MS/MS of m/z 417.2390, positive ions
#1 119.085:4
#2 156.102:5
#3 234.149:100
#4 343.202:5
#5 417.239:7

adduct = [M+H]+
formula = C23H32N2O5
precursor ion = C23H33N2O5+
rdbe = 9
smiles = CCOC(=O)C(CCc1ccccc1)NC(C)C(=O)N1C(C(=O)O)CC2CCCC21
name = Ramipril (Altace)
instrument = Orbitrap ID-X
collision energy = 20% (normalized)
